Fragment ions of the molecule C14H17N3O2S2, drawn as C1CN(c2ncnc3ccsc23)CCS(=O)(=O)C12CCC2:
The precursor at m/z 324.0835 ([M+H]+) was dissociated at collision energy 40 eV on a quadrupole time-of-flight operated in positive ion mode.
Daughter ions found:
strong (above 30% of base peak): m/z 164.0287,179.0516,180.0599,296.0528,324.0841
medium (5-30%): m/z 151.0203,151.0333,152.0290,178.0441,203.0644,218.0758,232.0909
